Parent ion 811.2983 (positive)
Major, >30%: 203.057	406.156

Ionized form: [2M+H]+. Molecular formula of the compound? C18H23N5O4S. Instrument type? Bruker timsTOF Pro 2. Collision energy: 20/40/60 eV combined. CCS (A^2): 285.9.
